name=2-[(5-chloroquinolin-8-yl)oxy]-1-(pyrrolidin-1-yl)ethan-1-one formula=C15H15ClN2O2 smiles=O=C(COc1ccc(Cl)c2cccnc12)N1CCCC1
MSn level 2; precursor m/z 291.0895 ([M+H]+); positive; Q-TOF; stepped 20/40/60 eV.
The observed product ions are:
{"peaks": [[126.0345, 7, "C9H4N+"], [127.0422, 7, "C9H5N+"], [151.0190, 3], [162.0112, 22, "C9H5ClN+"], [164.0265, 2, "C9H7ClN+"], [179.0142, 4], [192.0219, 100, "C10H7ClNO+"], [220.0168, 81, "C11H7ClNO2+"]]}
